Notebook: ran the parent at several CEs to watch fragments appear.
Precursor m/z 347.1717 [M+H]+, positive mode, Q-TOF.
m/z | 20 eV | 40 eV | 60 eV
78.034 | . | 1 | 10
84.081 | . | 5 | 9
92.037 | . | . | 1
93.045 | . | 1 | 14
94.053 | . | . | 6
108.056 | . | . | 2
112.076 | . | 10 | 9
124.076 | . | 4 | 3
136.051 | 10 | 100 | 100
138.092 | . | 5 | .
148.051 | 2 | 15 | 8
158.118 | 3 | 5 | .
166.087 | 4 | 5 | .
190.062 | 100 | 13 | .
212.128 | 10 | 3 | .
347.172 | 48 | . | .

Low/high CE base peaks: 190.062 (C9H8N3O2+) / 136.051 (C6H6N3O+).
formula	C17H22N4O4
smiles	CCOC(=O)C1CCCN(C(=O)CCn2nc3ccccn3c2=O)C1
